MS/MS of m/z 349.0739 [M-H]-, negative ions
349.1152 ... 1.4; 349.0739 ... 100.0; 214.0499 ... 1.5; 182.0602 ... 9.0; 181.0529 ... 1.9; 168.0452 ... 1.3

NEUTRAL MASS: 350.0822
CANDIDATE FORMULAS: C18H11FN4O3 (-1.0 ppm), C13H12ClFN8O (+1.5 ppm), C15H20F2O3S2 (-2.9 ppm), C20H15ClN2O2 (-2.9 ppm), C14H20Cl2N2O4 (+3.3 ppm); 62 CHNOPSFCl formulas within 5 ppm
FORMULA: C20H15ClN2O2
PRECURSOR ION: C20H14ClN2O2-
RDBE: 14
SMILES: Cc1cc(Cl)ccc1NC(=O)CN1C(=O)c2cccc3cccc1c23
INSTRUMENT: Orbitrap ID-X
COLLISION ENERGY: NCE 20
